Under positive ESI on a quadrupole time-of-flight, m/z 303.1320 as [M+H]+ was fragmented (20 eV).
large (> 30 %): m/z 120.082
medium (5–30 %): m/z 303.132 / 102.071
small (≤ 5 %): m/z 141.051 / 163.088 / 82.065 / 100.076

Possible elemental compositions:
C14H17F3N2O2 (+1.7 ppm), C9H18ClF3N6 (+4.5 ppm), C9H20F2N4O3S (+7.6 ppm), C9H18N8O2S (-8.7 ppm); 38 CHNOPSFCl formulas within 10 ppm
Predicted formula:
C14H17F3N2O2
Compound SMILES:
CC(NC(=O)N1CC(F)CC1CO)c1ccc(F)cc1F
